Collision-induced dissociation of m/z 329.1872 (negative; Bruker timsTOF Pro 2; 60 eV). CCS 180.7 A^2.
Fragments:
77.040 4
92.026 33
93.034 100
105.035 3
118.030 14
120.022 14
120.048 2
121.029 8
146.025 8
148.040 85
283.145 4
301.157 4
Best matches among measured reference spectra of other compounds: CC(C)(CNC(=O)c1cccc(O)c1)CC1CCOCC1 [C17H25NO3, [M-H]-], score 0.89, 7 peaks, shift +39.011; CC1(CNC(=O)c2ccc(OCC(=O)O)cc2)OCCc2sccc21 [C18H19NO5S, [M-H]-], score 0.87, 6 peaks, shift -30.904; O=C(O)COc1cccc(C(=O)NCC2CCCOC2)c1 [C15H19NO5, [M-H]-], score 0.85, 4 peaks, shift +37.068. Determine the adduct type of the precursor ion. [M-H]-. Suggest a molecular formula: C19H26N2O3. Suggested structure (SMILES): C1CN(C(=O)CNC(=O)c2ccc(O)cc2)CCCC1C1CCC1. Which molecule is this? N-[2-(4-cyclobutylazepan-1-yl)-2-oxoethyl]-4-hydroxybenzamide.
